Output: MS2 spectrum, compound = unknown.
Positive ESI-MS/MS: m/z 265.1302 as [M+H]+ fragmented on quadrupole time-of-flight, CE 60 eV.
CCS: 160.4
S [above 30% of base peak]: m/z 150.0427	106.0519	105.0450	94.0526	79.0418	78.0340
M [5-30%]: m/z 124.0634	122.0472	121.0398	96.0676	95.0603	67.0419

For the [M+H]+ case the neutral comes to 265.1302 - 1.0073 = 264.1229 Da.
12 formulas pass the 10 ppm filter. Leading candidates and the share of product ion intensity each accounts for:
C12H16N4O3 +2.6 ppm, 100%
C7H17ClN8O +5.8 ppm, 63%
C10H13FN8 -6.8 ppm, 67%
m/z 150.0427 cannot arise from C10H13FN8, but from C12H16N4O3 it is readily C7H6N2O2+.
The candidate C12H16N4O3 wins on explained fragment intensity; error +2.6 ppm, RDBE 7.
Annotated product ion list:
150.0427 C7H6N2O2+, loss of C5H11N2O
121.0398 C6H5N2O+, loss of C6H12N2O2
105.0450 C6H5N2+, loss of C6H12N2O3
95.0603 C5H7N2+, loss of C7H10N2O3
94.0526 C5H6N2+, loss of C7H11N2O3
79.0418 C5H5N+, loss of C7H12N3O3
78.0340 C5H4N+, loss of C7H13N3O3
Everything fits O=C(N)C1(NC(=O)Nc2cc(C)cnc2OC)CC1, a C12H16N4O3 molecule.
